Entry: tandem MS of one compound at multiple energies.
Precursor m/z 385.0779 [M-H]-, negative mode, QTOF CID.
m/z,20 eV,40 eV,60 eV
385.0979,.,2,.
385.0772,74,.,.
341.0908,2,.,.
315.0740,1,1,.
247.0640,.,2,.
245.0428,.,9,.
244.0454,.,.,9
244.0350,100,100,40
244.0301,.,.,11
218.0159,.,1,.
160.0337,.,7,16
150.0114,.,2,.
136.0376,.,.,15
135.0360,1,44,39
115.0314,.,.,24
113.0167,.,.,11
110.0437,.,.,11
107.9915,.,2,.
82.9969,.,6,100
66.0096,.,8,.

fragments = 244.0350 C12H7FN3S-
formula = C18H15FN4O3S
smiles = O=C(O)C1CCCN1C(=O)c1nc(-c2cccs2)n(-c2cccc(F)c2)n1
